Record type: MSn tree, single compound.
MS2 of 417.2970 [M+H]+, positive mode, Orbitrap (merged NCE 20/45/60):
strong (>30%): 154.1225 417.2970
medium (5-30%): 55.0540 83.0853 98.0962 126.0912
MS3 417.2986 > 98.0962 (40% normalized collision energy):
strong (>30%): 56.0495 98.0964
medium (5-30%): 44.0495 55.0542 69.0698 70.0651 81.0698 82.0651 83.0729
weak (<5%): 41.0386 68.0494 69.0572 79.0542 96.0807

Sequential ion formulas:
C22H37N6O2+ -(C16H25N5O2)-> C6H12N+
Question: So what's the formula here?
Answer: C22H36N6O2
Question: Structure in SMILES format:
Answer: NC(=O)C1CCN(c2nnc(C3CCCC3)n2CCC(=O)N2CCCCCC2)CC1
Question: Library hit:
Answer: 1-{4-[3-(azepan-1-yl)-3-oxopropyl]-5-cyclopentyl-4H-1,2,4-triazol-3-yl}piperidine-4-carboxamide
